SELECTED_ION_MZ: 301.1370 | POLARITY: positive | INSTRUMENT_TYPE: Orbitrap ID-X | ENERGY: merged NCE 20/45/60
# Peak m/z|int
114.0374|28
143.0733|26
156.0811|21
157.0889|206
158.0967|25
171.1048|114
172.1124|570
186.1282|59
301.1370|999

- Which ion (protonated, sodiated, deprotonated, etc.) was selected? [M+H]+
- Formulas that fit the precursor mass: C17H20N2OS (+0.3 ppm), C13H23ClF2O3 (-2.2 ppm), C15H22FO3P (+2.2 ppm), C14H21FN2O2S (-3.5 ppm), C12H20F4N2S (+4.6 ppm); 15 CHNOPSFCl formulas within 5 ppm
- Composition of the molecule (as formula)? C17H20N2OS
- Enter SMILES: C1CN(C(=O)c2cc(C)nc3ccc(CC)cc23)CCS1
- Proper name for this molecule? 6-ETHYL-2-METHYL-4-(THIOMORPHOLINE-4-CARBONYL)QUINOLINE
